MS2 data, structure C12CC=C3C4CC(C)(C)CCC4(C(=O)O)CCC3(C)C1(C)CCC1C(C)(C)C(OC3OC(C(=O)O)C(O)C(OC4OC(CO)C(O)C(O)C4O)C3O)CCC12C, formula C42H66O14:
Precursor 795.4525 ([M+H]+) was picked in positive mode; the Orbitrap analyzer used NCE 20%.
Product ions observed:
(141.0183; 31),(145.0498; 25),(159.0290; 27),(163.0603; 100),(191.1798; 28),(205.1957; 23),(247.1701; 23),(439.3594; 71)
